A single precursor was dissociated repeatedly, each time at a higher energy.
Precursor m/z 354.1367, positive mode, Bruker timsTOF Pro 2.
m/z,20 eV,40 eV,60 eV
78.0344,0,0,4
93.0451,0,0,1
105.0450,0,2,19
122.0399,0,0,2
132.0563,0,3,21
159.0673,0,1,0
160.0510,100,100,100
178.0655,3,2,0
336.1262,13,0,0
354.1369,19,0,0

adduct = [M+H]+
fragments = 336.1262 C18H15FN5O+, 160.0510 C8H6N3O+
formula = C18H16FN5O2
smiles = Cc1ccn2ncc(C(=O)NC3CCN(c4ccccc4F)C3=O)c2n1
name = N-[1-(2-fluorophenyl)-2-oxopyrrolidin-3-yl]-5-methylpyrazolo[1,5-a]pyrimidine-3-carboxamide
